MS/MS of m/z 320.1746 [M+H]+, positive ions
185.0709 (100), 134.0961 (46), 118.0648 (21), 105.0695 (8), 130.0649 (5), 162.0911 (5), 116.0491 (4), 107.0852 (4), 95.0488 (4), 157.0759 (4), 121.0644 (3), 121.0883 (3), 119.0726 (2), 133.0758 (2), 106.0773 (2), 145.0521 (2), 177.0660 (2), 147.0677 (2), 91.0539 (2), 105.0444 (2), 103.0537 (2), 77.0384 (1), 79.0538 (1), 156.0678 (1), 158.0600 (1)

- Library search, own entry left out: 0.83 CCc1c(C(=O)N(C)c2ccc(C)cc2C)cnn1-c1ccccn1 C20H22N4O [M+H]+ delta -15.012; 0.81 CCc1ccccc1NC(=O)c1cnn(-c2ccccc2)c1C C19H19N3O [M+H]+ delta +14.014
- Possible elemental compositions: C10H19F2N9O (-2.3 ppm), C12H22F5N3O (-3.1 ppm), C20H21N3O (-3.6 ppm), C13H26N3O4P (+3.9 ppm), C12H23ClFN7 (-4.5 ppm); 10 CHNOPSFCl formulas within 5 ppm
- Give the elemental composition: C20H21N3O
- Main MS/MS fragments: 185.0709 C11H9N2O+; 134.0961 C9H12N+; 130.0649 C9H8N+; 118.0648 C8H8N+; 105.0695 C8H9+
- What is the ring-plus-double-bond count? 12
- Any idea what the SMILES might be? c1(N(C)C(=O)c2cnn(-c3ccccc3)c2C)ccc(C)cc1C
- Which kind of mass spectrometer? Orbitrap ID-X
- Energy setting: 60% (normalized)
